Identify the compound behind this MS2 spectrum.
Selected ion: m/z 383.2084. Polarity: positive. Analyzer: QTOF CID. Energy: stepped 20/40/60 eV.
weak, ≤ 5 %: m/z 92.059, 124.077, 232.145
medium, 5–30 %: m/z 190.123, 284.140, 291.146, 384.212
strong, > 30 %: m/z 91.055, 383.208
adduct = [M+H]+
fragments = 291.146 C14H19N4O3+; 284.140 C16H18N3O2+; 190.123 C12H16NO+; 124.077 C7H10NO+; 91.055 C7H7+
formula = C21H26N4O3
rdbe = 11
groups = tertiary amine; benzene ring; morpholine
smiles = Cc1noc(C)c1C(C)c1nc(C2CN(Cc3ccccc3)C(C)CO2)no1
